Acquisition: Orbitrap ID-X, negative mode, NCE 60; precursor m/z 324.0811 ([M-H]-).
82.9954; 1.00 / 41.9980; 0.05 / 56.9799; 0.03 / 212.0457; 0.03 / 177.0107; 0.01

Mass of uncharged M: 325.0885. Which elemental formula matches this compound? C17H15N3O2S. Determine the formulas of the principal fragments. 82.9954 C4H3S-; 41.9980 CNO-. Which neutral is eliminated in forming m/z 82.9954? C13H11N3O2. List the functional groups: amide; benzene ring; thiophene. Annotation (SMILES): CCOc1ccc(-c2cccc(NC(=O)c3cccs3)c2)nn1.
